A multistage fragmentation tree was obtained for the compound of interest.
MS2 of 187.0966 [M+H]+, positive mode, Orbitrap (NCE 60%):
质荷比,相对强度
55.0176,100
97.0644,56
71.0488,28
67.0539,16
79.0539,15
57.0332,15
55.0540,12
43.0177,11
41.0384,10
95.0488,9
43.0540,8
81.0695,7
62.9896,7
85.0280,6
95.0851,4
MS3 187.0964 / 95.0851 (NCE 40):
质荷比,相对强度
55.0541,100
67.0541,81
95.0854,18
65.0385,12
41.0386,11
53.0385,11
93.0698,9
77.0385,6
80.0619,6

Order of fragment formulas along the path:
C9H15O4+, minus C2H4O4 gives C7H11+
- What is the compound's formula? C9H14O4
- Report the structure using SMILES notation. O=C(O)C1CCC(C2CCCO2)O1
